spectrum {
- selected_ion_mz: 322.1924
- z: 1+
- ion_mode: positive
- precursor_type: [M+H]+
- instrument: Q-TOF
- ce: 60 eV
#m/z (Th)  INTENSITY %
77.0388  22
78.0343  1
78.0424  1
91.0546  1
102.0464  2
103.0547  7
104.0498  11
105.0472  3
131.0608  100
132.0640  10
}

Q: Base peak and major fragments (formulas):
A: 131.0608 C8H7N2+, 103.0547 C8H7+, 77.0388 C6H5+
Q: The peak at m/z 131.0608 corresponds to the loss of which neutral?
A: C12H17NO
Q: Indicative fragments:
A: 77.0388 = phenyl
Q: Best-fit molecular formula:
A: C20H23N3O
Q: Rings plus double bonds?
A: 11
Q: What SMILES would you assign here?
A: c1ccc(C2(CNCc3cccc4cn[nH]c34)CCOCC2)cc1
Q: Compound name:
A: [(1H-indazol-7-yl)methyl][(4-phenyloxan-4-yl)methyl]amine
